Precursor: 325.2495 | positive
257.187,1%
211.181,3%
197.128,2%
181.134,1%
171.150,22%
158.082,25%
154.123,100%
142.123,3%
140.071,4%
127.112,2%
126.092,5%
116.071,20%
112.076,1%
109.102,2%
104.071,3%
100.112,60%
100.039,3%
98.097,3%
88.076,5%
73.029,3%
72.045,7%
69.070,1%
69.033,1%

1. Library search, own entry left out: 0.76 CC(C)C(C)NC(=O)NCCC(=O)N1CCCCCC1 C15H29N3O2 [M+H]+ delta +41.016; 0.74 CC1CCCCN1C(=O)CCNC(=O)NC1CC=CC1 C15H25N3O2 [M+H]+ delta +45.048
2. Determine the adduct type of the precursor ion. [M+H]+
3. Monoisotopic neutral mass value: 324.2413
4. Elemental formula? C18H32N2O3
5. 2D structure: CCC(OC1CCCC1)C(=O)NCCC(=O)N1CCCCCC1
6. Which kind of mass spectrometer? Bruker timsTOF Pro 2
7. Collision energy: 40 eV
8. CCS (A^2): 186.5
